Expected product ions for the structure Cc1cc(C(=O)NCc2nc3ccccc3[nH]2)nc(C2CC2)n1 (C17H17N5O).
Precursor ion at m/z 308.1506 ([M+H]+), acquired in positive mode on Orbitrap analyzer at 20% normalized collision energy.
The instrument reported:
# peak_mz|Rel. Int.
131.060|0.22
178.097|0.07
308.150|1.00
